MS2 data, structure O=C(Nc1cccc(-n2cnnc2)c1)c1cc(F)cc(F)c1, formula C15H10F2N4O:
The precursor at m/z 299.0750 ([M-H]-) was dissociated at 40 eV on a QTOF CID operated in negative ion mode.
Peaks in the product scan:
LARGE (above 30% of base peak)	93.015 [C6H2F-], 113.021 [C6H3F2-], 158.036
MEDIUM (5-30%)	73.008 [C6H-], 185.047 [C9H5N4O-], 229.058
SMALL (below 5%)	115.030, 299.075 [C15H9F2N4O-]
CCS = 167.2
